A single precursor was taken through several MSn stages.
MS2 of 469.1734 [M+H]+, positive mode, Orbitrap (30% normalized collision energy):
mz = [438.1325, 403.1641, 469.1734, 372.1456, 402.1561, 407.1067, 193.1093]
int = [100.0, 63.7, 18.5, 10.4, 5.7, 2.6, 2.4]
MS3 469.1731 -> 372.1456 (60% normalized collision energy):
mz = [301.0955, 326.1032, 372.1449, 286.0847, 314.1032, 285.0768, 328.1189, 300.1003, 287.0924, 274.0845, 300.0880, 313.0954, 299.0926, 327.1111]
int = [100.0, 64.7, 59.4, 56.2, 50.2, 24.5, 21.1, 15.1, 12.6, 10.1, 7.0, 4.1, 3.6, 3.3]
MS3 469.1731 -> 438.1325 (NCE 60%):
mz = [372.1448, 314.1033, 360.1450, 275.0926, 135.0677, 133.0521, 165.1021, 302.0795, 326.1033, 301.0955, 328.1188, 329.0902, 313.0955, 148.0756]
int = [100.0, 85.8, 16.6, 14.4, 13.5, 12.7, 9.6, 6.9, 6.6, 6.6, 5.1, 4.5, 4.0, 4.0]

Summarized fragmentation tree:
C23H26ClN6O3+ -(C2H8ClNO)-> C21H18N5O2+
C23H26ClN6O3+ -(CH5N)-> C22H21ClN5O3+
- Elemental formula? C23H25ClN6O3
- Assigned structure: CNC(=O)c1ccccc1Nc1nc(Nc2ccc(N3CCOCC3)cc2OC)ncc1Cl
